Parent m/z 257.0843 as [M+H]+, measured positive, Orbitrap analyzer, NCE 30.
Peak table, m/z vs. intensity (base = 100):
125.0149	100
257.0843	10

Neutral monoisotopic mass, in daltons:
256.0767
Which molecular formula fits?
C15H13ClN2
Informative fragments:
125.0149 = chlorobenzyl
Give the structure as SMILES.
Cc1nc2ccccc2n1Cc1ccc(Cl)cc1
Identity:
Chlormidazole
